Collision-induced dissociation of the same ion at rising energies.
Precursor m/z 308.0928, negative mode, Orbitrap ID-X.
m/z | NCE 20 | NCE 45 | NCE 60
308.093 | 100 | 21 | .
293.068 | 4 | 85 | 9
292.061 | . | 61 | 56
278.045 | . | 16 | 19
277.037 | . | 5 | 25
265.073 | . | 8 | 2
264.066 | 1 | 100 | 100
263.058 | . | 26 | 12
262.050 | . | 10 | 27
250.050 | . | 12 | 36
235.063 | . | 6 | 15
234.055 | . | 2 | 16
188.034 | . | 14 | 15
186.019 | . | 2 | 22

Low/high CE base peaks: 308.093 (C18H14NO4-) / 264.066 (C16H10NO3-).
Which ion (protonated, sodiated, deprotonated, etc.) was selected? [M-H]-. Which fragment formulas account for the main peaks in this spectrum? 293.068 C17H11NO4-; 292.061 C17H10NO4-; 278.045 C16H8NO4-; 277.037 C16H7NO4-; 264.066 C16H10NO3-; 263.058 C16H9NO3-; 262.050 C16H8NO3-; 250.050 C15H8NO3-. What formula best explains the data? C18H15NO4. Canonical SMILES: COc1cc(OC)c2c(=O)c(C(=O)c3ccccc3)c[nH]c2c1.
